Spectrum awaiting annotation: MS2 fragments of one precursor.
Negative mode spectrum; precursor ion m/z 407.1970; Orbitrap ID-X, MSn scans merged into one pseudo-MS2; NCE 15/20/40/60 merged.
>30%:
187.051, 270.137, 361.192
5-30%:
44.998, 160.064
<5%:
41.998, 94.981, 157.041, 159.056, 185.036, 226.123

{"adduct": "[M+HCOO]-", "neutral_mass": "362.1994", "precursor_ion": "C24H27N2O4-", "fragments": "361.192 C23H25N2O2-, 270.137 C16H18N2O2-, 187.051 C10H7N2O2-", "neutral_losses": "CH2O2 (formic acid from the adduct) to 361.192", "diagnostic_ions": "41.998 = cyanate", "formula": "C23H26N2O2", "rdbe": "12", "groups": "amide, lactam, benzene ring", "smiles": "O=C(Nc1ccc2c(c1)CCC(=O)N2Cc1ccccc1)C1CCCCC1"}
